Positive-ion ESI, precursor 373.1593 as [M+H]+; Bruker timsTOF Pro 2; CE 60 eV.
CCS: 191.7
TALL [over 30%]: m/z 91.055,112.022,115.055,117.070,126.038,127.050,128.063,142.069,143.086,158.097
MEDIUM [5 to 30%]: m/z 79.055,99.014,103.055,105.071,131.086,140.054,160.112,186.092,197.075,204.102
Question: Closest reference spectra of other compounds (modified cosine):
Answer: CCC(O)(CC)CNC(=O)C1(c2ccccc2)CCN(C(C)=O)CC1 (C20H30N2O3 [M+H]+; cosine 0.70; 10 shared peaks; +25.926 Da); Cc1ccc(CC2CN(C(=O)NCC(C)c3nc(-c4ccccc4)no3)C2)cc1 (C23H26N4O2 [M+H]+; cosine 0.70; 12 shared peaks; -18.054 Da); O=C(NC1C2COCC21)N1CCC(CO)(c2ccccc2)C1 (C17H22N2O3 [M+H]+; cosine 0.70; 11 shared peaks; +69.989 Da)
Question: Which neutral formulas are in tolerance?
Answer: C11H25ClN6O6 (-1.0 ppm), C20H24N2O3S (+3.4 ppm), C16H28F3O2PS (+5.5 ppm), C15H29ClO8 (-8.3 ppm); 92 CHNOPSFCl formulas within 10 ppm
Question: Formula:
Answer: C20H24N2O3S
Question: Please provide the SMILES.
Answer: CC(C)(C)c1ncsc1C(=O)N1CCC(C(=O)O)(c2ccccc2)CC1
